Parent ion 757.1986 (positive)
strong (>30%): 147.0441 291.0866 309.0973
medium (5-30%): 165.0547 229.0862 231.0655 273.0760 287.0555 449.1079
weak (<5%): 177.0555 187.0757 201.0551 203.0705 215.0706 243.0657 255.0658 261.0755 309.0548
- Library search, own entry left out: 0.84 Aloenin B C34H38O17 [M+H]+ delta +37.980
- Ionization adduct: [M+H]+
- Which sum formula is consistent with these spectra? C36H36O18
- Identify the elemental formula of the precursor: C36H37O18+
- Which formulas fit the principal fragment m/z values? 309.0973 C15H17O7+, 291.0866 C15H15O6+, 147.0441 C9H7O2+
- Is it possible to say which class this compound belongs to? Flavonoids / Flavonoid glycosides
- Natural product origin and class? Shikimates and Phenylpropanoids / Flavonoids / Flavonols
- SMILES: O=C(C=Cc1ccc(O)cc1)OC1C(Oc2c(-c3ccc(O)cc3)oc3cc(OC4OC(CO)C(O)C(O)C4O)cc(O)c3c2=O)OC(CO)C(O)C1O
- Instrument: Orbitrap ID-X
- CE: 20% (normalized)
